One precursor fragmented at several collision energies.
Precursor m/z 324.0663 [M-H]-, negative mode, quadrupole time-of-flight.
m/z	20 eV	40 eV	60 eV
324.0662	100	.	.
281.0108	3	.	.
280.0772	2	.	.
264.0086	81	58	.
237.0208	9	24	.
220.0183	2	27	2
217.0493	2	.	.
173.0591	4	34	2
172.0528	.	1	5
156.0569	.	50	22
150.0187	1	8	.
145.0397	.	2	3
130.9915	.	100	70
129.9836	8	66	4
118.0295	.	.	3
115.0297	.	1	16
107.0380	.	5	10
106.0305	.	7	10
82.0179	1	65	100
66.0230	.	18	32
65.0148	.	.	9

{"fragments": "264.0086 C10H6N3O4S-, 220.0183 C9H6N3O2S-, 130.9915 C3H3N2O2S-, 107.0380 C6H5NO-, 106.0305 C6H4NO-, 66.0230 C3H2N2-", "formula": "C13H15N3O5S", "name": "3-(1H-imidazole-2-sulfonamido)-4-propoxybenzoic acid", "smiles": "CCCOc1ccc(C(=O)O)cc1NS(=O)(=O)c1ncc[nH]1"}
